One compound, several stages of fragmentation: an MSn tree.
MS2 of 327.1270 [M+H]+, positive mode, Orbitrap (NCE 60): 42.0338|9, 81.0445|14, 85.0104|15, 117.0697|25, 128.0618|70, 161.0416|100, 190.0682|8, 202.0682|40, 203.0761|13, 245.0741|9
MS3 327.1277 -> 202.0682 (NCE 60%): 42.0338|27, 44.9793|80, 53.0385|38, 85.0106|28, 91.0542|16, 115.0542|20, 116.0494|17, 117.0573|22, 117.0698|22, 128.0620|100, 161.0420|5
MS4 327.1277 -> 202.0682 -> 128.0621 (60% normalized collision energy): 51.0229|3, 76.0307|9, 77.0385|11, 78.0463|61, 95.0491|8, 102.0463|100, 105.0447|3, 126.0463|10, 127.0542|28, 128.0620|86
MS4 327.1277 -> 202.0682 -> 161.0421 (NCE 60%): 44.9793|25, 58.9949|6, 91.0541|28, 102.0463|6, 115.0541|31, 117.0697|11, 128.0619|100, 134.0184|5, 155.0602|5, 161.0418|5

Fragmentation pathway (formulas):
C17H19N4OS+ -(C5H7N3O)-> C12H12NS+ -(C2H3N)-> C10H9S+
Q: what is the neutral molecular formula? C17H18N4OS
Output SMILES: Cc1ccccc1-c1nc(C)c(CNC(=O)Cn2cccn2)s1
